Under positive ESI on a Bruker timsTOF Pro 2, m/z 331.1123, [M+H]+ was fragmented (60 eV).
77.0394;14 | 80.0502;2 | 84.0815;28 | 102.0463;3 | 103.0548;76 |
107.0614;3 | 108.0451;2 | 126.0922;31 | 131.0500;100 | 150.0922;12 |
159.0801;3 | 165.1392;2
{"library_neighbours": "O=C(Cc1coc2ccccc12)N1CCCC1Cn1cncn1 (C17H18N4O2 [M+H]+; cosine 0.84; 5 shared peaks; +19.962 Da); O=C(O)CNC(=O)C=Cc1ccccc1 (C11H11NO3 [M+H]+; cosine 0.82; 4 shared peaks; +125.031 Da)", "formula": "C17H18N2O3S", "precursor_ion": "C17H19N2O3S+", "groups": "amide, sulfonamide, benzene ring", "smiles": "NS(=O)(=O)c1ccc(NC(=O)c2ccc(C3CCC3)cc2)cc1"}
